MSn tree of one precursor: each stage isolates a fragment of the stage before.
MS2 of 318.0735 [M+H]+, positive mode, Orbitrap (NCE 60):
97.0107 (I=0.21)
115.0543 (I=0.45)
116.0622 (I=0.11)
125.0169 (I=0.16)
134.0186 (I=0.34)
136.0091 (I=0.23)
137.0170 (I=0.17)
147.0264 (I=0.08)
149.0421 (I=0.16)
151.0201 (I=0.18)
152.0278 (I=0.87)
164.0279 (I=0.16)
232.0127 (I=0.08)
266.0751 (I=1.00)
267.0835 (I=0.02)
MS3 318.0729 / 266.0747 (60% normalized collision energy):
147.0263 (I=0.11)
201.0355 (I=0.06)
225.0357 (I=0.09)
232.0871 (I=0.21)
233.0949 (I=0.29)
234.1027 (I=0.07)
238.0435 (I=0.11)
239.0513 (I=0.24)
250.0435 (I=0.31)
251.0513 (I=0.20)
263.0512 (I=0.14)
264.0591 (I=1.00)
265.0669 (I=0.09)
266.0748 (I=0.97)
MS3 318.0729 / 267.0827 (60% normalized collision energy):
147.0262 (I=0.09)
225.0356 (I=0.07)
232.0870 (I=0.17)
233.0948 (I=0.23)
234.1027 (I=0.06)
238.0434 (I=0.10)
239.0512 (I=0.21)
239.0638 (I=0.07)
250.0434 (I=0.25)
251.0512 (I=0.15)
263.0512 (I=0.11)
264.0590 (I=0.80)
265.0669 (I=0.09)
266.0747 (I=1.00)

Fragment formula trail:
C15H16N3OS2+, minus H4OS gives C15H12N3S+
FORMULA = C15H15N3OS2
NAME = 1-cyclopropyl-2-({[1,3]thiazolo[4,5-c]pyridin-2-yl}amino)-1-(thiophen-2-yl)ethan-1-ol
SMILES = C1(C(O)(CNc2nc3cnccc3s2)c2cccs2)CC1
